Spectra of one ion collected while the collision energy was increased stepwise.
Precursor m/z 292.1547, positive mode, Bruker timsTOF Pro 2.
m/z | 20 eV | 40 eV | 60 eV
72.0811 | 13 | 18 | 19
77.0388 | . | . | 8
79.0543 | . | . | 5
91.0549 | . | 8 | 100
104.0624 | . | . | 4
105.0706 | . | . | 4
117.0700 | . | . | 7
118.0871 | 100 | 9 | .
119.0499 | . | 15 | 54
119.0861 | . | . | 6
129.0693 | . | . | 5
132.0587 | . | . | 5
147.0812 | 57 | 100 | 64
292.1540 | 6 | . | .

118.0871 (C5H12NO2+) dominates at low energy and 91.0549 (C7H7+) at high energy.
1. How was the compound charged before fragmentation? [M+H]+
2. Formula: C16H21NO4
3. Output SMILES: CCN(C(=O)Cc1ccc2c(c1)CCCO2)C(C)C(=O)O
